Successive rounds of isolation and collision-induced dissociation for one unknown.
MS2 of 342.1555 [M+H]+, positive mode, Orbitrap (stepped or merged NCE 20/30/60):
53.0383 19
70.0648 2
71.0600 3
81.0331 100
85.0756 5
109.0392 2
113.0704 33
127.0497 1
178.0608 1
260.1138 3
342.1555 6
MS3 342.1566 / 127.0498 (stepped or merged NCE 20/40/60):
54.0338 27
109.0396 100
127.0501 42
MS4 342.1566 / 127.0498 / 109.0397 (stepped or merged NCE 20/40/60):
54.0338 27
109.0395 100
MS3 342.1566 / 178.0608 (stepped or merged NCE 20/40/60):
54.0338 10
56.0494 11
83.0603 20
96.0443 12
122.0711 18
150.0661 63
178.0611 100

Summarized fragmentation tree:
C17H20N5O3+, minus C9H12N2O gives C8H8N3O2+
{"formula": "C17H19N5O3", "smiles": "c1(C(=O)N2CCN(Cc3ccco3)CC2)cc(-c2ccn(C)n2)on1"}
